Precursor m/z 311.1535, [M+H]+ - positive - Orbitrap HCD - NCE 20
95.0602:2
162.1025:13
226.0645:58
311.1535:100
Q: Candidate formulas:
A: C14H22N4O2S (-0.4 ppm), C13H24ClFN2O3 (+0.9 ppm), C9H23ClN8S (+2.4 ppm); 14 CHNOPSFCl formulas within 5 ppm
Q: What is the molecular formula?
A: C14H22N4O2S
Q: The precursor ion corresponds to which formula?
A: C14H23N4O2S+
Q: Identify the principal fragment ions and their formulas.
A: 226.0645 C9H12N3O2S+, 162.1025 C9H12N3+
Q: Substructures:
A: sulfonamide, pyridine, piperidine, piperazine
Q: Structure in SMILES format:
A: O=S(=O)(N1CCCCC1)N1CCN(c2ccccn2)CC1
